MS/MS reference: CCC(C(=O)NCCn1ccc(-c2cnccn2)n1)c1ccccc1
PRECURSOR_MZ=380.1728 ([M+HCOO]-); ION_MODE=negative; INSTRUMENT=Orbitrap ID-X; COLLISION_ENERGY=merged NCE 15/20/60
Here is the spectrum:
+++ > 30 %: [44.998]
++ 5–30 %: [145.051 334.167]
